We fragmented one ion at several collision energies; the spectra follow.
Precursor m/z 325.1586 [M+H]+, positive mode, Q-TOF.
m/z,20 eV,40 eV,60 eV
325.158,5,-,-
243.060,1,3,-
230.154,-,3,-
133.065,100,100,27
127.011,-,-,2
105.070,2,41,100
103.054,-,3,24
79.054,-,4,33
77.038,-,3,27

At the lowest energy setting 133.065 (C9H9O+) is the base peak; at the highest, 105.070 (C8H9+) is.
Formula	C16H24N2O3S
Smiles	Cc1ccc(C(=O)N2CCCCC2CNS(C)(=O)=O)c(C)c1
